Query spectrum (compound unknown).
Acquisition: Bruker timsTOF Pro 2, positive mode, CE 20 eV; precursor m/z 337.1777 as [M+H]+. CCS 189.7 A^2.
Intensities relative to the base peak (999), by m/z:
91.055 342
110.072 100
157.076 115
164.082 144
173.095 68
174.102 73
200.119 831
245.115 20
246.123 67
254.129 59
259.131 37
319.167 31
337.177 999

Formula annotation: C18H20N6O. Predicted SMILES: c1ccc(Cn2cc(NC3CCN(c4cnn(C)c4)C3=O)cn2)cc1.
